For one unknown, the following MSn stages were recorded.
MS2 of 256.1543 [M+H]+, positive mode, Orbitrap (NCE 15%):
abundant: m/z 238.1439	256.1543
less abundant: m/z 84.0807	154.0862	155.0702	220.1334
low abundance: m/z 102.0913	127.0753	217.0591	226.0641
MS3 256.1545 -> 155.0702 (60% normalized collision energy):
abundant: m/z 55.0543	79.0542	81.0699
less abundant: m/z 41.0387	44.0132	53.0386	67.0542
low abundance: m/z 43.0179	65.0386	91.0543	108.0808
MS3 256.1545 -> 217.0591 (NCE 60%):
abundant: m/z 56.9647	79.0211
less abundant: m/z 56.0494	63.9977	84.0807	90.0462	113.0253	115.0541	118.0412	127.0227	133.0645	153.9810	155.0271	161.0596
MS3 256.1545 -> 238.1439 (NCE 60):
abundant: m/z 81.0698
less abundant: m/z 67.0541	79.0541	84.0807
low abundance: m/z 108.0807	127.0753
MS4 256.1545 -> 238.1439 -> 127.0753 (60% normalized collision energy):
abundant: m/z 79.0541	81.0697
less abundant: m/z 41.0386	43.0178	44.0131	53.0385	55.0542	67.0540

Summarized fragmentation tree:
C13H22NO4+ -(C5H11NO)-> C8H11O3+
C13H22NO4+ -(H2O)-> C13H20NO3+ -(C6H9NO)-> C7H11O2+
formula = C13H21NO4
smiles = O=C(O)C1CCCC(C(=O)NCC2(CO)CC2)C1
